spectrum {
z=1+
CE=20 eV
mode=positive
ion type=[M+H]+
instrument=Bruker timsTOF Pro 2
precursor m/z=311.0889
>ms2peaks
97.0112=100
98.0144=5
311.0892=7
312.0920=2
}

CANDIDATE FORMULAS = C14H18N2O2S2 (+2.1 ppm), C9H18F4N2OS2 (+6.3 ppm), C14H10F4N4 (-8.2 ppm), C8H18ClF3N4OS (-8.3 ppm), C12H17F3N2S2 (+10.0 ppm); 65 CHNOPSFCl formulas within 10 ppm
FORMULA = C14H18N2O2S2
FRAGMENTS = 97.0112 C5H5S+
SMILES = CN(C)S(=O)(=O)c1ccccc1CNCc1cccs1
NAME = N,N-dimethyl-2-({[(thiophen-2-yl)methyl]amino}methyl)benzene-1-sulfonamide
